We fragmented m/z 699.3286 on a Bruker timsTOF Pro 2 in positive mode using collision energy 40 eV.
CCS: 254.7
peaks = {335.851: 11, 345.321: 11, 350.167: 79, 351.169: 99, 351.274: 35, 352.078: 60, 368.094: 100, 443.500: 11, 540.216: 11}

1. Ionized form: [2M+H]+
2. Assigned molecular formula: C18H21F2N3O2
